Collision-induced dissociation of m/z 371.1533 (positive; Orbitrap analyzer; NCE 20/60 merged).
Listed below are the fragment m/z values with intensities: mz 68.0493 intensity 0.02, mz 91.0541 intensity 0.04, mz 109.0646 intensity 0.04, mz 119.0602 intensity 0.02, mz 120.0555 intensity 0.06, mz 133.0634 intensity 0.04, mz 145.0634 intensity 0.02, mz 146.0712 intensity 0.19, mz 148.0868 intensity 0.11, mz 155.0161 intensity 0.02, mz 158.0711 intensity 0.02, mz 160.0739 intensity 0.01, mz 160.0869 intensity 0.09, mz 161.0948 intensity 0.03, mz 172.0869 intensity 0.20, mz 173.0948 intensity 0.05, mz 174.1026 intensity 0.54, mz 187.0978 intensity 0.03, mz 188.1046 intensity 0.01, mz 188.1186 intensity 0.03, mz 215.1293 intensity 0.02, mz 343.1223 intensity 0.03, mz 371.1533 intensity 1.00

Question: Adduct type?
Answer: [M+H]+
Question: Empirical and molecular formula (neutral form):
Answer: C19H22N4O2S
Question: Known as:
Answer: 3-{3-ETHYL-3H-IMIDAZO[4,5-B]PYRIDIN-2-YL}-1-(3-METHYLBENZENESULFONYL)PYRROLIDINE
Question: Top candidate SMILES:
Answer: CCn1c(C2CCN(S(=O)(=O)c3cccc(C)c3)C2)nc2cccnc21
